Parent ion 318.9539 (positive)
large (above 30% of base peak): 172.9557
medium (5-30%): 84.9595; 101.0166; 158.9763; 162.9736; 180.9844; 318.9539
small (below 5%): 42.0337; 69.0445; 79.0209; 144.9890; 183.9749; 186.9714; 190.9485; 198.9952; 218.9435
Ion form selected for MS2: [M+H]+
Formula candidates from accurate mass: C8HCl2FN6O3 (-1.6 ppm), C12H3ClF3O3P (+1.8 ppm), C11H8Cl2N2OS2 (+3.5 ppm); 27 CHNOPSFCl formulas within 5 ppm
State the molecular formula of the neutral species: C11H8Cl2N2OS2
Q: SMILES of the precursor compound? Cc1nnc(SCC(=O)c2ccc(Cl)c(Cl)c2)s1
MS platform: Orbitrap ID-X
Which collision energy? NCE 30%
